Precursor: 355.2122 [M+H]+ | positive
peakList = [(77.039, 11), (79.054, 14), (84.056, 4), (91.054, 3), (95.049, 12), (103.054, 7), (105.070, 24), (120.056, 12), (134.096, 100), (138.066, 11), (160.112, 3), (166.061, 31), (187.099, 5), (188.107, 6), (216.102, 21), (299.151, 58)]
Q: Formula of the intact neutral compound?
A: C20H26N4O2
Q: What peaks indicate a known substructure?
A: 77.039 = phenyl
Q: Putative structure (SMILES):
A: CC(C)(C)n1nccc1NC(=O)C1CC(=O)N(c2cccc(C)c2C)C1
Q: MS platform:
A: Orbitrap ID-X, MSn scans merged into one pseudo-MS2
Q: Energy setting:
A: merged NCE 15/20/40/60
